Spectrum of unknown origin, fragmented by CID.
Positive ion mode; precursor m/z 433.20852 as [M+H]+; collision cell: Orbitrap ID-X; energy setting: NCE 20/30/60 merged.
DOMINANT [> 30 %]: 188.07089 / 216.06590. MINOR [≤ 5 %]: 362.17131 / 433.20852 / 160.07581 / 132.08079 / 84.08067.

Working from [M+H]+: M = 433.20852 - 1.0073 = 432.2012 Da.
75 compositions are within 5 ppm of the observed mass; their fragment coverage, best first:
C14H28N10O4S -0.8 ppm, 100%
C21H28N4O6 +0.8 ppm, 100%
C12H30FN8O6P +0.6 ppm, 99%
C15H29FN10S2 +2.4 ppm, 99%
Coverage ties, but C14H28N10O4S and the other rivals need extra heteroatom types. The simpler C21H28N4O6 is right (+0.8 ppm; RDBE 10).
Main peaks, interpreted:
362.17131 C18H24N3O5+, loss of C3H5NO
216.06590 C12H10NO3+, loss of C9H19N3O3
188.07089 C11H10NO2+, loss of C10H19N3O4
Cleaved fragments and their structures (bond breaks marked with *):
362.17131 *NC(CCCCNC(=O)Cc1c(C)c2ccc(N)cc2oc1=O)C(=O)O
216.06590 *C(=O)Cc1c(C)c2ccc(N)cc2oc1=O
188.07089 *Cc1c(C)c2ccc(N)cc2oc1=O
The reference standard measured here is D-Ala-Lys-AMCA, C21H28N4O6, Cc1c(CC(=O)NCCCCC(NC(=O)C(C)N)C(=O)O)c(=O)oc2cc(N)ccc12.
